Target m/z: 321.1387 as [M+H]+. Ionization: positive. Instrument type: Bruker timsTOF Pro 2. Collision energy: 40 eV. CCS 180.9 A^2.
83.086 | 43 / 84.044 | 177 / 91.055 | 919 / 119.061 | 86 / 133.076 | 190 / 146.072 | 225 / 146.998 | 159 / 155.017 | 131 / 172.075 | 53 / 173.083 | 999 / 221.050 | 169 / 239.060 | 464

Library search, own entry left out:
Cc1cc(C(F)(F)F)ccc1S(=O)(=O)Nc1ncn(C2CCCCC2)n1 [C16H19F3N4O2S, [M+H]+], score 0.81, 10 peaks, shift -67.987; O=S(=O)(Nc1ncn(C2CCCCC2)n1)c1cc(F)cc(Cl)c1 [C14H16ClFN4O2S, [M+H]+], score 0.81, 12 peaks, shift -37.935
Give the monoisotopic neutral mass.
320.1307
Which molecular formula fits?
C15H20N4O2S
Can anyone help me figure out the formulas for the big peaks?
239.060 C9H11N4O2S+; 146.072 C8H8N3+; 91.055 C7H7+
Number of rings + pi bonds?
8
Can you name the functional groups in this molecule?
sulfonamide; benzene ring
Suggested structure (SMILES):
Cc1cccc(S(=O)(=O)Nc2ncn(C3CCCCC3)n2)c1
